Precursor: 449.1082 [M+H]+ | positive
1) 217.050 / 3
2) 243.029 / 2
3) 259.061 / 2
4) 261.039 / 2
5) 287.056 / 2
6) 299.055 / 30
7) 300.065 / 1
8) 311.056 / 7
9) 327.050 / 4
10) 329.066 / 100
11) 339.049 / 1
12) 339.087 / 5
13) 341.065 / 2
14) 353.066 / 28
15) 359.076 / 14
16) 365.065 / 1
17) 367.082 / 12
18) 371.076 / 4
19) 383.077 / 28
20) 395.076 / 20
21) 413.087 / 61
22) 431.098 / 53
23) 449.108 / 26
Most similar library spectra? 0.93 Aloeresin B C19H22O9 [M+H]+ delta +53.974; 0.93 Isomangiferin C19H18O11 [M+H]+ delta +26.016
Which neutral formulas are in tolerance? C17H31Cl2O5PS (+0.5 ppm), C21H20O11 (+0.8 ppm), C19H26Cl2N2O4S (+4.2 ppm), C29H18FO2P (-4.3 ppm); 176 CHNOPSFCl formulas within 5 ppm
Molecular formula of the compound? C21H20O11
Assigned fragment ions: 431.098 C21H19O10+, 413.087 C21H17O9+, 395.076 C21H15O8+, 383.077 C20H15O8+, 359.076 C18H15O8+, 353.066 C19H13O7+, 329.066 C17H13O7+, 299.055 C16H11O6+
NPClassifier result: Shikimates and Phenylpropanoids; Flavonoids
Structural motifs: phenol; alcohol; benzene ring
Candidate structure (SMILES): Oc1cc(O)c2c(=O)cc(-c3ccc(O)c(O)c3)oc2c1C1OC(CO)C(O)C(O)C1O
Molecule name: Orientin
Instrument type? Orbitrap ID-X
CE: 30% (normalized)
